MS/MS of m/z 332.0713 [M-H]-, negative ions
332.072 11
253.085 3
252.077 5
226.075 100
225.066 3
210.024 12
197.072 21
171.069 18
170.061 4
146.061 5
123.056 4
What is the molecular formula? C15H15N3O4S. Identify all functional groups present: lactam; methoxy; sulfonamide; benzene ring; pyridine. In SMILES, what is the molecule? COc1cncc(NS(=O)(=O)c2ccc3c(c2)CCC(=O)N3)c1. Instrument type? Bruker timsTOF Pro 2. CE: 40 eV. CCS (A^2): 178.0.
